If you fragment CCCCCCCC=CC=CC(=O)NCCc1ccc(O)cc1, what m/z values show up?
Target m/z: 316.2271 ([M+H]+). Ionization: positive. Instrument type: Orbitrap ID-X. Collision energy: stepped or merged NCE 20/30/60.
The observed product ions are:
53.0384:32[C4H5+] 55.0541:20[C4H7+] 67.0540:13[C5H7+] 79.0541:13[C6H7+] 81.0333:31[C5H5O+] 81.0697:10[C6H9+] 83.0490:8[C5H7O+] 91.0540:32[C7H7+] 93.0697:38[C7H9+] 95.0490:29[C6H7O+] 95.0854:14[C7H11+] 97.1011:24[C7H13+] 103.0540:43[C8H7+] 107.0854:11[C8H11+] 119.0855:9[C9H11+] 121.0647:96[C8H9O+] 161.1327:8[C12H17+] 179.1433:99[C12H19O+] 316.2275:100[C20H30NO2+]
